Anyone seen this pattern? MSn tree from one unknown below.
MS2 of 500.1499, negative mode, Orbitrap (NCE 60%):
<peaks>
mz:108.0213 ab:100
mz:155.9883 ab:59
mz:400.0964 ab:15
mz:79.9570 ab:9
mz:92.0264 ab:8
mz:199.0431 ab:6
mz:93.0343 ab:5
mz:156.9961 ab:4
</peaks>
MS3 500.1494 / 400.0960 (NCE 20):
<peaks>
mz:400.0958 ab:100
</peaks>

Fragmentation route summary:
C24H26N3O7S-, minus C5H8O2 gives C19H18N3O5S-
Adduct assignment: [M-H]-
What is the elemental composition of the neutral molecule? C24H27N3O7S
State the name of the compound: Asapiprant
Output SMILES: N1(c2ccc(-c3ncco3)c(OCC(=O)O)c2)CCN(S(=O)(=O)c2ccc(OC(C)C)cc2)CC1
